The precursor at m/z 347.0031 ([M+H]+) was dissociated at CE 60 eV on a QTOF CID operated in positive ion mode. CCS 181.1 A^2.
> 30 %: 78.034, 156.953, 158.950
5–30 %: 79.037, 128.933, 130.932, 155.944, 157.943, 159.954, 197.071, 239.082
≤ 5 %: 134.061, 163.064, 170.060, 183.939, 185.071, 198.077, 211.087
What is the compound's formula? C15H11BrN2O3
Structure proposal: O=C1CCc2ccc(OC(=O)c3ccncc3Br)cc2N1
